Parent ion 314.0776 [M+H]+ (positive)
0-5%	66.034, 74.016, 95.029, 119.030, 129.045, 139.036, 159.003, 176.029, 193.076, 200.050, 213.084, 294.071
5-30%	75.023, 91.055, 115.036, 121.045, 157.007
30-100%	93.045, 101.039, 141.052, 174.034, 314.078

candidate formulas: C16H15N3S2 (-1.3 ppm), C13H13F2N3O2S (+2.1 ppm), C18H10F3NO (-3.6 ppm), C10H17FNO7P (-7.5 ppm), C14H14F2NO3P (+7.6 ppm); 58 CHNOPSFCl formulas within 10 ppm
formula: C13H13F2N3O2S
fragments: 157.007 C5H5N2O2S+; 141.052 C8H7F2+; 101.039 C8H5+; 93.045 C5H5N2+; 91.055 C7H7+
groups: sulfonamide; benzene ring; pyridine; aryl fluoride
smiles: CC(Nc1ncccc1S(N)(=O)=O)c1ccc(F)c(F)c1
instrument: Bruker timsTOF Pro 2
collision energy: stepped 20/40/60 eV
ccs: 166.7
